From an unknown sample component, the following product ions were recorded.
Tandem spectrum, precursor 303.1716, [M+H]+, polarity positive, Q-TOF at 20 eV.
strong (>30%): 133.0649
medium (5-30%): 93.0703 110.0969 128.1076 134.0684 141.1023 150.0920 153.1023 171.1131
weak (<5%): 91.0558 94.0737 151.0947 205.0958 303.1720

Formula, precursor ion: C17H23N2O3+. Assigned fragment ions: 171.1131 C8H15N2O2+; 133.0649 C9H9O+; 93.0703 C7H9+. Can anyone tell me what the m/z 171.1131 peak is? C8H15N2O2+. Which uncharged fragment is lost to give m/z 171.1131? C9H8O. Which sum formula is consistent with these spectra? C17H22N2O3. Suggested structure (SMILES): O=C(NCCC1=CCOCC1)NC1c2ccccc2CC1O.
